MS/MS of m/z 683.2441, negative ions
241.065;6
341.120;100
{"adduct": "[2M-H]-", "formula": "C15H22N2O5S", "fragments": "241.065 C10H13N2O3S-", "smiles": "CC(C)NS(=O)(=O)c1ccc(C(=O)NCC(C)(C)C(=O)O)cc1", "name": "2,2-dimethyl-3-({4-[(propan-2-yl)sulfamoyl]phenyl}formamido)propanoic acid", "instrument": "Bruker timsTOF Pro 2", "collision_energy": "40 eV", "ccs": "240.6"}
